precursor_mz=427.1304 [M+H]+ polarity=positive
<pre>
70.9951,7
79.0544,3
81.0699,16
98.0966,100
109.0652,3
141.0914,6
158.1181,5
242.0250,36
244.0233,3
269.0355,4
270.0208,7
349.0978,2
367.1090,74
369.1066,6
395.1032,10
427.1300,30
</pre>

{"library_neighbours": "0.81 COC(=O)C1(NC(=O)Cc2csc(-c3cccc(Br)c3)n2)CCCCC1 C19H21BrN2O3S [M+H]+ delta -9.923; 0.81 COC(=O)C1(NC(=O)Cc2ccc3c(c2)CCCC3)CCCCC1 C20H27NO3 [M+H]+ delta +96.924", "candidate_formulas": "C20H21F3N2O3S (+1.5 ppm), C12H25F2N2O10P (+3.8 ppm), C15H22N8O3S2 (-5.9 ppm); 248 CHNOPSFCl formulas within 10 ppm", "formula": "C20H21F3N2O3S", "precursor_ion": "C20H22F3N2O3S+", "fragments": "395.1032 C19H18F3N2O2S+; 369.1066 C20H18FN2O2S+; 367.1090 C18H18F3N2OS+; 270.0208 C14H8NO3S+; 158.1181 C8H16NO2+; 141.0914 C8H13O2+; 98.0966 C6H12N+; 81.0699 C6H9+", "smiles": "COC(=O)C1(NC(=O)Cc2csc(-c3ccc(C(F)(F)F)cc3)n2)CCCCC1", "name": "methyl 1-(2-{2-[4-(trifluoromethyl)phenyl]-1,3-thiazol-4-yl}acetamido)cyclohexane-1-carboxylate", "instrument": "Bruker timsTOF Pro 2", "collision_energy": "stepped 20/40/60 eV", "ccs": "199.4"}
